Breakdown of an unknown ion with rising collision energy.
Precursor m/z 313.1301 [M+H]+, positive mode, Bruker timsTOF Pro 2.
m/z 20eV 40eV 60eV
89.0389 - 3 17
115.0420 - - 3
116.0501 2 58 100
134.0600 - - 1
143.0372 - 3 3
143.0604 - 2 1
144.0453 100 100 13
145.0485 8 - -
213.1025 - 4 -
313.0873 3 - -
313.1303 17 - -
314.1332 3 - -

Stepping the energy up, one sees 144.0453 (C9H6NO+) lose its lead to 116.0501 (C8H6N+).
1. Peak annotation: 144.0453 C9H6NO+, 116.0501 C8H6N+
2. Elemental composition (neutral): C16H16N4O3
3. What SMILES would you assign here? O=C(NC1COCC1Oc1cn[nH]c1)c1cccc2cc[nH]c12
